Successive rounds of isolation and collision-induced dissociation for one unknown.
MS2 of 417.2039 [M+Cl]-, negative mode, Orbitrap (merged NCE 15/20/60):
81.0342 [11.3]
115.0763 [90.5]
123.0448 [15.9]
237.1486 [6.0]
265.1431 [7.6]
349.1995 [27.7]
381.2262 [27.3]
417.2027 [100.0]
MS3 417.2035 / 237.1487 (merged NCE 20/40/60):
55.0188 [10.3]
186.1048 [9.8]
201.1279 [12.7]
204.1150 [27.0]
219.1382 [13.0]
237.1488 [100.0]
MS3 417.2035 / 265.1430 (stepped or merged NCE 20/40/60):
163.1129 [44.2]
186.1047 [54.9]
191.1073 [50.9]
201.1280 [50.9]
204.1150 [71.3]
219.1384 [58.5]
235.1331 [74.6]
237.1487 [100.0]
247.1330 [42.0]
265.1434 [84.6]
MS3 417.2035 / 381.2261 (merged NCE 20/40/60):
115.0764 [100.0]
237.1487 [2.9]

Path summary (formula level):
C21H34ClO6-, minus C7H13ClO3 gives C14H21O3-
C21H34ClO6-, minus C6H13ClO2 gives C15H21O4-
C21H34ClO6-, minus ClH gives C21H33O6-
Q: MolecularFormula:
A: C21H34O6
Q: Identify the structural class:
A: Organoheterocyclic compounds / Naphthofurans
Q: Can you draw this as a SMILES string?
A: CCCCCC(=O)OC1C=C2COC(O)C2(O)C2(C)C(O)CCC(C)(C)C12
